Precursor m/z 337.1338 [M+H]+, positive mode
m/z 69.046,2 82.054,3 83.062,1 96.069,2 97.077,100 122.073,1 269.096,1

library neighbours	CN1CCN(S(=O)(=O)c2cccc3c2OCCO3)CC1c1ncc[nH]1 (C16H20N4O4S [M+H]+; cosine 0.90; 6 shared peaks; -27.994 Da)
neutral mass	336.1256
candidate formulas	C13H25N2O4PS (-2.2 ppm), C20H17FN2O2 (-2.6 ppm), C15H20N4O3S (+2.7 ppm), C15H23ClF2N2S (+7.9 ppm); 65 CHNOPSFCl formulas within 10 ppm
formula	C15H20N4O3S
fragments	97.077 C5H9N2+
rdbe	8
smiles	COc1ccccc1S(=O)(=O)N1CCN(C)C(c2ncc[nH]2)C1
instrument	Bruker timsTOF Pro 2
collision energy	40 eV
ccs	172.7
